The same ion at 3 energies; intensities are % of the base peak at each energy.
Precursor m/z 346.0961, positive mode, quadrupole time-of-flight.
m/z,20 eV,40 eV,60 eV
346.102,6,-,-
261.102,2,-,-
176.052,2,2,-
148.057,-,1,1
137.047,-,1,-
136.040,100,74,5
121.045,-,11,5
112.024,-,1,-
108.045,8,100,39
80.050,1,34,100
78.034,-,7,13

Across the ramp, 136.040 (C7H6NO2+) is the base peak at the low end and 80.050 (C5H6N+) at the high end.
{"adduct": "[M+H]+", "fragments": "136.040 C7H6NO2+, 108.045 C6H6NO+, 80.050 C5H6N+, 78.034 C5H4N+", "formula": "C17H16ClN3O3", "smiles": "C(C(=O)NC1CCN(c2cccc(Cl)c2)C1=O)n1ccccc1=O"}
